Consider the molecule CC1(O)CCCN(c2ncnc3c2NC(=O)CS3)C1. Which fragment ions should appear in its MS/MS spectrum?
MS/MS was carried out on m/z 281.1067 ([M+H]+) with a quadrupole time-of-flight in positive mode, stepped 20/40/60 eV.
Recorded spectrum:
119.036 | 3 (C5H3N4+)
153.024 | 9 (C5H5N4S+)
159.067 | 4 (C8H7N4+)
166.041 | 3
183.034 | 3 (C6H7N4OS+)
193.055 | 12 (C8H9N4S+)
195.034 | 3 (C7H7N4OS+)
207.070 | 3 (C9H11N4S+)
221.086 | 10 (C10H13N4S+)
235.065 | 33 (C10H11N4OS+)
263.096 | 22 (C12H15N4OS+)
281.107 | 100 (C12H17N4O2S+)
CCS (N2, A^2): 159.4
